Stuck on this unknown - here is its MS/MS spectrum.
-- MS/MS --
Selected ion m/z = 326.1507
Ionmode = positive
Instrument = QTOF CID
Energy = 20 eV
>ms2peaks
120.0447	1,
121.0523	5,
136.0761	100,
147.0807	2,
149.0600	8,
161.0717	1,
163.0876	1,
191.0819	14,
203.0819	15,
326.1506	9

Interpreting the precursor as [M+H]+ gives M = 326.1507 - 1.0073, i.e. 325.1434 Da.
Candidates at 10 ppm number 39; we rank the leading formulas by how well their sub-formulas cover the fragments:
C11H19N9OS +0.3 ppm, 100%
C15H20FN3O4 -1.1 ppm, 100%
C18H19N3O3 +2.4 ppm, 100%
C16H24NO4P -2.7 ppm, 100%
C17H24ClNO3 -3.2 ppm, 100%
Equal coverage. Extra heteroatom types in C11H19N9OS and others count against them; C18H19N3O3 stands (+2.4 ppm, RDBE 11).
Interpretation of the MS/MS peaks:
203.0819 C11H11N2O2+, loss of C7H9NO
191.0819 C10H11N2O2+, loss of C8H9NO
136.0761 C8H10NO+, loss of C10H10N2O2
121.0523 C7H7NO+, loss of C11H13N2O2
Structural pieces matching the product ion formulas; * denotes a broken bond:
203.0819 *Cc1nnc(-c2ccc(OCC)cc2)o1
191.0819 *c1nnc(-c2ccc(OCC)cc2)o1
136.0761 *CNc1ccccc1OC
121.0523 *Nc1ccccc1OC
Output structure O(C)c1ccccc1NCc1nnc(-c2ccc(OCC)cc2)o1, formula C18H19N3O3.
